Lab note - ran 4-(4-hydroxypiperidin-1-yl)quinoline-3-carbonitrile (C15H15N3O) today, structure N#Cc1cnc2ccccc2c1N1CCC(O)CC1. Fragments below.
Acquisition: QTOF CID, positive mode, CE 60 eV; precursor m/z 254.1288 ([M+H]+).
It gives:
strong (>30%): 154.0534 [C10H6N2+] 181.0640
medium (5-30%): 101.0388 116.0503 127.0420 [C9H5N+] 128.0494 [C9H6N+] 142.0534 [C9H6N2+] 143.0604 [C9H7N2+] 153.0455 [C10H5N2+] 170.0720 [C10H8N3+] 180.0563 [C11H6N3+]
Ion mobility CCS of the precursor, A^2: 157.9
